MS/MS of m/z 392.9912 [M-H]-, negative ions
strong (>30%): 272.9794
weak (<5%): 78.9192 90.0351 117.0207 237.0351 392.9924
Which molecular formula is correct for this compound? C16H15BrN2O3S
Calculated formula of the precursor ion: C16H14BrN2O3S-
Molecular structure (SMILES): O=C(Nc1cccc(S(=O)(=O)NC2CC2)c1)c1cccc(Br)c1
MS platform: Bruker timsTOF Pro 2
CE: 40 eV
CCS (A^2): 185.2
